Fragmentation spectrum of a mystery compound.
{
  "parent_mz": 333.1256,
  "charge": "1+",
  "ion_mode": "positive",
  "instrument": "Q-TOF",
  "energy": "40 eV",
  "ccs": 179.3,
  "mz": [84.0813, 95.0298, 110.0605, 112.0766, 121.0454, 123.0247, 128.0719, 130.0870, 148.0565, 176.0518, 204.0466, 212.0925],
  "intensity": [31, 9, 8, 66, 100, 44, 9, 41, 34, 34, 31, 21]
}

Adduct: [M+H]+
Formula: C17H17FN2O4
Smiles: O=C(O)C1CCN(C(=O)Cc2coc(-c3ccc(F)cc3)n2)CC1
